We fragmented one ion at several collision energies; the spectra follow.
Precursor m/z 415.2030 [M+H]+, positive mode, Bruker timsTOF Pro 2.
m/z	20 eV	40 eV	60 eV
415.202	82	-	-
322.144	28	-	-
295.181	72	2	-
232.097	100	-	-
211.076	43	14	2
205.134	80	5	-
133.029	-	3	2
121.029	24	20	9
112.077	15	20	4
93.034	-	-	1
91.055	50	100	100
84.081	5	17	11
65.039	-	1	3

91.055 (C7H7+) becomes the base peak at high energy, while 232.097 (C13H14NO3+) holds that role at low energy.
FRAGMENTS: 322.144 C20H20NO3+, 295.181 C19H23N2O+, 232.097 C13H14NO3+, 211.076 C14H11O2+, 205.134 C12H17N2O+, 121.029 C7H5O2+, 112.077 C6H10NO+, 91.055 C7H7+
FORMULA: C26H26N2O3
SMILES: O=C(Nc1ccccc1)C1CCN(C(=O)c2ccccc2OCc2ccccc2)CC1
